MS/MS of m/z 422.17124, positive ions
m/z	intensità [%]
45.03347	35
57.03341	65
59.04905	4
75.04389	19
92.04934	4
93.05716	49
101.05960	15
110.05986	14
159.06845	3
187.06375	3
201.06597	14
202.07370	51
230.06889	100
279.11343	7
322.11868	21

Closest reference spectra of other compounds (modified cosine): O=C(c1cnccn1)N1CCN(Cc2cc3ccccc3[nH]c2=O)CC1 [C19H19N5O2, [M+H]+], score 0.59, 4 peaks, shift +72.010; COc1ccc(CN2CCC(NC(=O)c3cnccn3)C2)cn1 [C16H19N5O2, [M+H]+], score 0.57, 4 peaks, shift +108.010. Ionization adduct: [M+H]+. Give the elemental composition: C23H23N3O5. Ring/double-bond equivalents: 14. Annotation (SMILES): O=c1nc(OCC2COCCO2)cc2n1CCc1cc(OCc3ccccn3)ccc1-2. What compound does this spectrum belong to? GPR84 antagonist 8. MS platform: Orbitrap ID-X. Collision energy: NCE 60.
